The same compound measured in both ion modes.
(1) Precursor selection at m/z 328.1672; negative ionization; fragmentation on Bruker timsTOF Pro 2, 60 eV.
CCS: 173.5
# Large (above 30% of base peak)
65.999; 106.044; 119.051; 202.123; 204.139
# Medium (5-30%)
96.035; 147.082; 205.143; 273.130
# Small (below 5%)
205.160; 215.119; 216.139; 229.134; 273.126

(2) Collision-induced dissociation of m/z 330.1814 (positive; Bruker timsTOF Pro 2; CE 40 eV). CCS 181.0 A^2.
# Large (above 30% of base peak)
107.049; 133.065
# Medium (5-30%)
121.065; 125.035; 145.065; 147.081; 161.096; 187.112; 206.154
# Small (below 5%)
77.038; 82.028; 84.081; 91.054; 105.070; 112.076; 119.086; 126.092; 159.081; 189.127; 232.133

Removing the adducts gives 329.1745 from 328.1672 as [M-H]-; 329.1741 from 330.1814 as [M+H]+.
Question: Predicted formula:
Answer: C18H23N3O3
Question: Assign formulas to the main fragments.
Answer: from the [M-H]- precursor, 204.139 C13H18NO-, 202.123 C13H16NO-, 147.082 C10H11O-, 119.051 C8H7O-, 65.999 C3NO-
Question: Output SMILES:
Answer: c1(C)cc(NC(=O)N2CCC(CCc3ccc(O)cc3)CC2)on1
Question: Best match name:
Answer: 4-[2-(4-hydroxyphenyl)ethyl]-N-(3-methyl-1,2-oxazol-5-yl)piperidine-1-carboxamide
